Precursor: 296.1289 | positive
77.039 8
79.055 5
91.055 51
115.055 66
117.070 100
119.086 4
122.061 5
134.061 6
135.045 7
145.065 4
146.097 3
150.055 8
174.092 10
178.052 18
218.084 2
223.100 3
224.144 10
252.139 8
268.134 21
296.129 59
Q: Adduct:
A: [M+H]+
Q: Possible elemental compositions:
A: C11H23ClN3O2P (-0.1 ppm), C12H23Cl2N3O (-0.7 ppm), C18H17NO3 (+2.6 ppm); 28 CHNOPSFCl formulas within 10 ppm
Q: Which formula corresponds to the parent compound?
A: C18H17NO3
Q: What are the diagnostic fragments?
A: 77.039 = phenyl
Q: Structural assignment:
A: Cc1cc(NC(=O)C2(c3ccccc3)CC2)ccc1C(=O)O
Q: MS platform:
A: Bruker timsTOF Pro 2
Q: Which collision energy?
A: stepped 20/40/60 eV
Q: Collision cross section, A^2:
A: 175.7
